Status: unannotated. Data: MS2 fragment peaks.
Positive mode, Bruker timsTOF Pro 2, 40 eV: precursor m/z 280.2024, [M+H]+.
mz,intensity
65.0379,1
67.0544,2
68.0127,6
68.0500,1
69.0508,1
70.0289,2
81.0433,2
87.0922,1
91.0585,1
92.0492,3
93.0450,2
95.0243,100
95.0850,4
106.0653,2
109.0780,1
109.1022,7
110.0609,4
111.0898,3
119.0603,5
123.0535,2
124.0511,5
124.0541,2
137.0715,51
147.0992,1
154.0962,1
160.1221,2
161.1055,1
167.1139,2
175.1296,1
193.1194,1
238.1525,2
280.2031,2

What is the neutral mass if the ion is [M+H]+? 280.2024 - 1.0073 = 279.1951 Da.
Exam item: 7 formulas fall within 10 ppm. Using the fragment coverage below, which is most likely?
C15H25N3O2 +1.6 ppm, 90%
C13H30NO3P -4.3 ppm, 25%
C10H26ClN7 +4.7 ppm, 72%
Annotation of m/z 110.0609 as C6H8NO+ requires C15H25N3O2; C10H26ClN7 cannot supply it.
Final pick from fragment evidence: C15H25N3O2, at +1.6 ppm, RDBE 5.
Top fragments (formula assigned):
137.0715 C7H9N2O+, loss of C8H17NO
119.0603 C7H7N2+, loss of C8H19NO2
109.1022 C8H13+, loss of C7H13N3O2
95.0243 C4H3N2O+, loss of C11H23NO
68.0127 C3H2NO+, loss of C12H24N2O
Identified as CCCn1cc(C(=O)NCC2(O)CCCC2(C)C)cn1 (molecular formula C15H25N3O2).
